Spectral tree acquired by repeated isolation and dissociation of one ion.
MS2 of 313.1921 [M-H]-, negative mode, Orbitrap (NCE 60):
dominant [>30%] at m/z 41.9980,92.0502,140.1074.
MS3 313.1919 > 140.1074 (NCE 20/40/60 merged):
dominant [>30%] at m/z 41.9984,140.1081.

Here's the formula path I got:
C19H25N2O2- -(C11H11NO)-> C8H14NO-
Q: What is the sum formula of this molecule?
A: C19H26N2O2
Q: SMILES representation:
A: O=C(CC1CCCCC1)NCC1CC(=O)N(c2ccccc2)C1
